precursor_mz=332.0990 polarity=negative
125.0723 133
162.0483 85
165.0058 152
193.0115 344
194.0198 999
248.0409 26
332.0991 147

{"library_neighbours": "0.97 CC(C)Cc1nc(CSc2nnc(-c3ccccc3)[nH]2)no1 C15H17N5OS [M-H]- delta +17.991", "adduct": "[M-H]-", "neutral_mass": "333.1060", "formula": "C15H16FN5OS", "smiles": "CC(C)Cc1nc(CSc2nnc(-c3ccccc3F)[nH]2)no1", "name": "3-({[5-(2-fluorophenyl)-4H-1,2,4-triazol-3-yl]sulfanyl}methyl)-5-(2-methylpropyl)-1,2,4-oxadiazole", "instrument": "Bruker timsTOF Pro 2", "collision_energy": "stepped 20/40/60 eV", "ccs": "179.4"}
